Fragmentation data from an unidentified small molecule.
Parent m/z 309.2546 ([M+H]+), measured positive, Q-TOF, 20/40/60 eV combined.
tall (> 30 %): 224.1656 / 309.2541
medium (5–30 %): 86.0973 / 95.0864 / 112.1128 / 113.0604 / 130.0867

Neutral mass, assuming [M+H]+: 309.2546 - 1.0073 = 308.2473 Da.
Candidates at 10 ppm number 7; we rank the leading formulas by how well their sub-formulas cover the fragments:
C18H32N2O2 +3.1 ppm, 100%
C11H32N8S +0.8 ppm, 70%
C11H29FN8O +8.1 ppm, 70%
C13H33ClN6 +5.8 ppm, 59%
C13H30F2N6 -8.7 ppm, 34%
Assigning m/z 113.0604 as C6H9O2+ works for C18H32N2O2; the same peak has no subformula in C11H32N8S.
C18H32N2O2 explains the most fragment signal, so it is taken as the formula (+3.1 ppm, 4 rings plus double bonds).
Given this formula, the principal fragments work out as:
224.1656 C13H22NO2+, loss of piperidine (C5H11N)
130.0867 C6H12NO2+, loss of C12H21N
113.0604 C6H9O2+, loss of C12H24N2
112.1128 C7H14N+, loss of C11H19NO2
95.0864 C7H11+, loss of C11H22N2O2
86.0973 C5H12N+, loss of C13H21NO2
Give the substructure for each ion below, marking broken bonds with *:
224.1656 *C1(CNC(=O)C2CCOC2C)CCCCC1
130.0867 *NC(=O)C1CCOC1C
113.0604 *C(=O)C1CCOC1C
112.1128 *NCC1(*)CCCCC1
Record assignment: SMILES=CC1OCCC1C(=O)NCC1(N2CCCCC2)CCCCC1; formula=C18H32N2O2
Stereo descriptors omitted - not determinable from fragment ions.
